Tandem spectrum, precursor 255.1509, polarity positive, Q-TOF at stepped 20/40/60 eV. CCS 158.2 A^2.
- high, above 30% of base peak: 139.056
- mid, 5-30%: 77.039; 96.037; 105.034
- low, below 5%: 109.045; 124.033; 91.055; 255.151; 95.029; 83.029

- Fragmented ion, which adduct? [M+H]+
- Molecular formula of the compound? C13H19FN2O2
- Candidate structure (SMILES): COc1ccc(CN(C)C(=O)NC(C)C)cc1F
